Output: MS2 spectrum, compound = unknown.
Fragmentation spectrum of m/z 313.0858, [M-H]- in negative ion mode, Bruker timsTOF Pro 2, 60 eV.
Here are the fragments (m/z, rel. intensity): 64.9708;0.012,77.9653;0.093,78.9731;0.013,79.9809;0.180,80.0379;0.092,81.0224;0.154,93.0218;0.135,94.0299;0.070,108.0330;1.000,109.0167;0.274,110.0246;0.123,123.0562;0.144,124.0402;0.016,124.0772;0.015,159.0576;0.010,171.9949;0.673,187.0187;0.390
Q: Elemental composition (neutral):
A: C13H18N2O5S
Q: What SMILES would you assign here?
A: COc1cncc(S(=O)(=O)NC2CCCC(C(=O)O)C2)c1
